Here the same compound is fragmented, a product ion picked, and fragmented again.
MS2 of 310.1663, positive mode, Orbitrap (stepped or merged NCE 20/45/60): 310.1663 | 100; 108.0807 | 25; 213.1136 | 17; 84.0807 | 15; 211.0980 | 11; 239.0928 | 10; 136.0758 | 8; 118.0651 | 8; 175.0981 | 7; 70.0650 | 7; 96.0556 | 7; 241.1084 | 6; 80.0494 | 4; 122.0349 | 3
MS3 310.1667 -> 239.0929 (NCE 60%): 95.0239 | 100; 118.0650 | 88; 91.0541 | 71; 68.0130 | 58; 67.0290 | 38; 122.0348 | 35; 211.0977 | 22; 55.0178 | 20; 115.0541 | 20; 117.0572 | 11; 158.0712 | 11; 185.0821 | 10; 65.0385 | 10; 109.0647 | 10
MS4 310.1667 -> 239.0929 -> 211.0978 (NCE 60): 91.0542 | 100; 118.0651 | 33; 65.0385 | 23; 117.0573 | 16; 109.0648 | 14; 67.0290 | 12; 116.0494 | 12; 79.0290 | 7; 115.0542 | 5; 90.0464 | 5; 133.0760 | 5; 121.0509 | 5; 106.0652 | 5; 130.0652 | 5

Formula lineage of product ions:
C17H20N5O+ -(C4H9N)-> C13H11N4O+ -(CO)-> C12H11N4+
Q: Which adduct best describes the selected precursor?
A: [M+H]+
Q: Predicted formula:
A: C17H19N5O
Q: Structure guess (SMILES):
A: Cc1cccc(-c2nc3nc(CN4CCCC4)cc(=O)n3[nH]2)c1
Q: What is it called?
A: 2-(3-METHYLPHENYL)-5-[(PYRROLIDIN-1-YL)METHYL]-4H,7H-[1,2,4]TRIAZOLO[1,5-A]PYRIMIDIN-7-ONE
